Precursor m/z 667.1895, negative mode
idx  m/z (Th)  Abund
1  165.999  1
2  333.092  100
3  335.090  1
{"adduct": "[2M-H]-", "neutral_mass": "334.0987", "formula": "C16H18N2O4S", "instrument": "Bruker timsTOF Pro 2", "collision_energy": "20 eV", "ccs": "238.9"}
